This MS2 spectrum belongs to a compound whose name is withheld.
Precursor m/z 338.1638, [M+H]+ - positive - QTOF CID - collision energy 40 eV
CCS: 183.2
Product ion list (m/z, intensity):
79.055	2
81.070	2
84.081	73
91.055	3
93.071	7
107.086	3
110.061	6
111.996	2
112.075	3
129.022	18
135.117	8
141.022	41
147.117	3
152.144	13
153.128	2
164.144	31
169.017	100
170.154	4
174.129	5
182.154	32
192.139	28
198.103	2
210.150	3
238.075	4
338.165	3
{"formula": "C17H24ClN3O2", "smiles": "O=C(CN1CCCC1C1CCCCC1O)Nc1ccc(Cl)cn1"}
